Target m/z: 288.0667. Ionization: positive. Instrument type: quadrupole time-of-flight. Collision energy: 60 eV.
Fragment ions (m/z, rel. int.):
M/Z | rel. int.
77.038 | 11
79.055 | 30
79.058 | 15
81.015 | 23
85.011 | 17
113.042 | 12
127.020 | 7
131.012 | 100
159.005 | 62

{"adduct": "[M+H-H2O]+", "formula": "C13H14F3NO2S", "smiles": "O=C(NCC1(O)CCSCC1)c1c(F)ccc(F)c1F", "name": "2,3,6-trifluoro-N-[(4-hydroxythian-4-yl)methyl]benzamide"}
